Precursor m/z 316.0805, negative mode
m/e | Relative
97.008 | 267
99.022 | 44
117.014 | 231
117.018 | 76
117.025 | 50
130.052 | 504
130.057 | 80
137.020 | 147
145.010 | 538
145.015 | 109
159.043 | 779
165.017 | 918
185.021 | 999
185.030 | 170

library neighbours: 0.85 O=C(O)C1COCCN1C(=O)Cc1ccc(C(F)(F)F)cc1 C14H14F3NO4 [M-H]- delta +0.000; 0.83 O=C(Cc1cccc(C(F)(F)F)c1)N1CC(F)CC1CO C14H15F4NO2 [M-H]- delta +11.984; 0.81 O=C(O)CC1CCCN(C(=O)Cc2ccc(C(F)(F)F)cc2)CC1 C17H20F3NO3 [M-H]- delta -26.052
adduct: [M-H]-
formula: C14H14F3NO4
fragments: 159.043 C8H6F3-; 145.010 C9H2FO-; 130.052 C5H8NO3-
smiles: O=C(O)C1COCCN1C(=O)Cc1cccc(C(F)(F)F)c1
instrument: Bruker timsTOF Pro 2
collision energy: 60 eV
ccs: 170.7
